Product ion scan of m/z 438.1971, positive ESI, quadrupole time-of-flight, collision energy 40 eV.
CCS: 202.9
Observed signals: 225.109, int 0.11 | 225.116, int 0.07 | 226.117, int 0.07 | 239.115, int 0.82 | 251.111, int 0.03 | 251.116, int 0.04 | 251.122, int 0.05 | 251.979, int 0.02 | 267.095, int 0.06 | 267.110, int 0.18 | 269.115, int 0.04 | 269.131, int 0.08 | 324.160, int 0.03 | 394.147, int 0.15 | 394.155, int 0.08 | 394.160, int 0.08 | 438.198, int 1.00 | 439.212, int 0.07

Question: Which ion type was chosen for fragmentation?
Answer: [M+Na]+
Question: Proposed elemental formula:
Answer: C23H27F2N3O2
Question: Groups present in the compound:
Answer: amide; tertiary amine; benzene ring; piperidine; aryl fluoride
Question: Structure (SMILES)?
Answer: CN(C)C(C(=O)NCc1cccc(C(=O)N2CCCCC2)c1)c1c(F)cccc1F
